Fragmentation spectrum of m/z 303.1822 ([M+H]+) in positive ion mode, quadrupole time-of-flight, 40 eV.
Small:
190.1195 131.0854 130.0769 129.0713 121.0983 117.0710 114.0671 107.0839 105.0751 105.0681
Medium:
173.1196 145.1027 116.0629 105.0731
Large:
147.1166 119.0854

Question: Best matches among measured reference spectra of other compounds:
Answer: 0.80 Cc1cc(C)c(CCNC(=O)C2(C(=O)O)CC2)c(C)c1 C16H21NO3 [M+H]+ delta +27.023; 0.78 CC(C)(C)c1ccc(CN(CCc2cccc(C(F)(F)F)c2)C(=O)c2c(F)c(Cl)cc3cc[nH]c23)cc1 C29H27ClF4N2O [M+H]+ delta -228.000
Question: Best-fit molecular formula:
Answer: C16H22N4O2
Question: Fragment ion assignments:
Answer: 173.1196 C12H15N+; 147.1166 C11H15+; 145.1027 C11H13+; 130.0769 C10H10+; 119.0854 C9H11+; 116.0629 C9H8+; 107.0839 C8H11+; 105.0681 C8H9+
Question: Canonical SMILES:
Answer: Cc1cc(C)c(CCNC(=O)NCc2noc(C)n2)c(C)c1
Question: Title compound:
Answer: 3-[(5-methyl-1,2,4-oxadiazol-3-yl)methyl]-1-[2-(2,4,6-trimethylphenyl)ethyl]urea
